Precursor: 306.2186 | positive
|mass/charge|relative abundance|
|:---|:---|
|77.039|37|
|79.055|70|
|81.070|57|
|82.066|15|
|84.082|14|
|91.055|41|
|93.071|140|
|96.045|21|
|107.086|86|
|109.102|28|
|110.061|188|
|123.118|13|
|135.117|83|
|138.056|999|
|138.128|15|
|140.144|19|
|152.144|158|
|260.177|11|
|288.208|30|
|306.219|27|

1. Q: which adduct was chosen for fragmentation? [M+H]+
2. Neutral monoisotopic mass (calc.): 305.2103
3. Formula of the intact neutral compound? C17H27N3O2
4. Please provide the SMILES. c1(CCC(=O)N2CCCCC2C2(CN)CCC2)cc(C)on1
5. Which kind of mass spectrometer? Bruker timsTOF Pro 2
6. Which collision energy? 40 eV
7. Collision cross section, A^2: 167.0
